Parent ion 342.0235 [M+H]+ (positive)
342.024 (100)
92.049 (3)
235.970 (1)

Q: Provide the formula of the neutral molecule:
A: C16H12BrN3O
Q: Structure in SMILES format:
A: O=c1ccc(-c2cccc(Br)c2)nn1Cc1cccnc1
Q: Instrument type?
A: Orbitrap ID-X
Q: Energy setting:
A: NCE 20
